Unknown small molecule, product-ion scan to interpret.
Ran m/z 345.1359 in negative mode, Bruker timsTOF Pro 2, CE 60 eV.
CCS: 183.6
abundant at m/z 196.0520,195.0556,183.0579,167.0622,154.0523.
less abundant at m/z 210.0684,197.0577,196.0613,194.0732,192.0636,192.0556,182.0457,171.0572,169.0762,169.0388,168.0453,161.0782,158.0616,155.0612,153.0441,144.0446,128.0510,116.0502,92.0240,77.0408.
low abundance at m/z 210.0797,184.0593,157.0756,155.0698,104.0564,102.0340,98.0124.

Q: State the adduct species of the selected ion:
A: [M-H]-
Q: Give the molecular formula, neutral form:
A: C20H18N4O2
Q: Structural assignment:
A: O=C(CNC(=O)c1ccccc1-c1cncnc1)NCc1ccccc1
